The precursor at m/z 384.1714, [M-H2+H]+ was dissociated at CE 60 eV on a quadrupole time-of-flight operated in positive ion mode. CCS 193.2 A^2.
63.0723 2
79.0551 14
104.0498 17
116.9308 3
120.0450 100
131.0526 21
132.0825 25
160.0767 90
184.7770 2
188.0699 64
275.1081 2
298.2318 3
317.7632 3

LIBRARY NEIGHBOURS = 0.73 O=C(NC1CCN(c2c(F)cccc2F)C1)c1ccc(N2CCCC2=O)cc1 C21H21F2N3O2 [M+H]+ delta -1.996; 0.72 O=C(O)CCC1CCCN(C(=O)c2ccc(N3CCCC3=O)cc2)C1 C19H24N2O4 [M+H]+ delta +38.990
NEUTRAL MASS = 385.1790
CANDIDATE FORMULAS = C15H32ClN3O4S (-1.1 ppm), C24H23N3O2 (+1.9 ppm), C14H29F2N5OS2 (+4.2 ppm), C14H29FN3O6P (+5.1 ppm); 76 CHNOPSFCl formulas within 10 ppm
FORMULA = C24H23N3O2
GROUPS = amide, lactam, benzene ring
SMILES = O=C1CCCN1c1ccc(C(=O)N2CCn3cccc3C2c2ccccc2)cc1
NAME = 1-(4-{1-phenyl-1H,2H,3H,4H-pyrrolo[1,2-a]pyrazine-2-carbonyl}phenyl)pyrrolidin-2-one
